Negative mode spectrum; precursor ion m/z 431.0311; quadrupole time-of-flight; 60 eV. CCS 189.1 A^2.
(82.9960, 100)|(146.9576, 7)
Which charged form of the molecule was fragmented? [M-H]-. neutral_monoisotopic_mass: 432.0369. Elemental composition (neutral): C20H17ClN2O3S2. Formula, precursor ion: C20H16ClN2O3S2-. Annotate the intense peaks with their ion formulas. 146.9576 C4H3O2S2-; 82.9960 C4H3S-. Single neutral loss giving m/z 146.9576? C16H13ClN2O. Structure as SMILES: O=C(Nc1ccccc1Cl)C1Cc2ccccc2CN1S(=O)(=O)c1cccs1.
